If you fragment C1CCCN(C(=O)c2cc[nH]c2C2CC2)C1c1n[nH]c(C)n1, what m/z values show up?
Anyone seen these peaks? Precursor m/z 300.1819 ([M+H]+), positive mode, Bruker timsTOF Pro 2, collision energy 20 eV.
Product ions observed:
>30%	134.061 167.130
5-30%	106.066
<5%	84.082 300.182
CCS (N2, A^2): 169.2
